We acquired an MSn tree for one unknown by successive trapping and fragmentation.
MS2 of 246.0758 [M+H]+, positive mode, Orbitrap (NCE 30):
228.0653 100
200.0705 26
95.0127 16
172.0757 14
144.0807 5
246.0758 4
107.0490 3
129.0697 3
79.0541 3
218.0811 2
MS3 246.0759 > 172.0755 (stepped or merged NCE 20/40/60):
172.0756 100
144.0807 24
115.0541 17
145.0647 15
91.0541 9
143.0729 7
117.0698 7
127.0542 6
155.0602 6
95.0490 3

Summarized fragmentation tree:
C13H12NO4+ -(C2H2O3)-> C11H10NO+
{"formula": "C13H11NO4", "smiles": "Cc1ccc(C(=O)O)cc1NC(=O)c1ccco1"}
